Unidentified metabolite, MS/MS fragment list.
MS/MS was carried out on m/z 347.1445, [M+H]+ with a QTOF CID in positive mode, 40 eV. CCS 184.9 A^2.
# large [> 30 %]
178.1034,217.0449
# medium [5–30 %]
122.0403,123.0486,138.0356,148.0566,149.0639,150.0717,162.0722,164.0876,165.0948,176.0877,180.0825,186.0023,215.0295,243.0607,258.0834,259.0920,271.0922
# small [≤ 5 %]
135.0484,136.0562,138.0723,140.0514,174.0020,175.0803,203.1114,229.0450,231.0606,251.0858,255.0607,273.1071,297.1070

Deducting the [M+H]+ adduct from the precursor gives 347.1445 - 1.0073 = 346.1372 Da.
Candidates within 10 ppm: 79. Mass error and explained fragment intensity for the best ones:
C14H21F2N4O2P +0.6 ppm, 99%
C17H27ClO3S +0.8 ppm, 97%
C16H27O4PS +1.3 ppm, 97%
C15H23FN2O4S +2.8 ppm, 100%
We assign C15H23FN2O4S, which fits the MS/MS peaks best (+2.8 ppm; RDBE = 5).
Reading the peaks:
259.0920 C11H16FN2O2S+, loss of C4H8O2
217.0449 C8H10FN2O2S+, loss of C7H14O2
178.1034 C11H13FN+, loss of C4H11NO4S
176.0877 C11H11FN+, loss of C4H13NO4S
164.0876 C10H11FN+, loss of C5H13NO4S
Substructures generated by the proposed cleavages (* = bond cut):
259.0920 *N(CC(*)(C)C)c1ccc(S(=O)(=O)NC)cc1F
With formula C15H23FN2O4S, the structure that explains the spectrum is c1(S(=O)(=O)NC)ccc(N2CC(COC)OC(C)(C)C2)c(F)c1.
